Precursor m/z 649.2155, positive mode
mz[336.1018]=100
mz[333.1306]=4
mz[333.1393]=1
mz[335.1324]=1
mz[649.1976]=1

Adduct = [2M+Na]+
Formula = C15H17F2NO4
Instrument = Bruker timsTOF Pro 2
Collision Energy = stepped 20/40/60 eV
Ccs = 254.2
